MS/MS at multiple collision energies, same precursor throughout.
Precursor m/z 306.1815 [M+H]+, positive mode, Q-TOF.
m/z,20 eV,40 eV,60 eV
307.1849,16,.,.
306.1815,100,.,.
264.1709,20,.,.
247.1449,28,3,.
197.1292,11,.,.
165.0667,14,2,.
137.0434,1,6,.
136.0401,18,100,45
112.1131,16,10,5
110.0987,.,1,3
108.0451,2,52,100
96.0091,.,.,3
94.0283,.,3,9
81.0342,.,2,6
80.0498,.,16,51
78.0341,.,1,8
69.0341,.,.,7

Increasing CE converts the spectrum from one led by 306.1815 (C16H24N3O3+) to one led by 108.0451 (C6H6NO+).
{"formula": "C16H23N3O3", "smiles": "CC(=O)NC(C)C1CCN(C(=O)c2ncoc2C2CC2)CC1"}
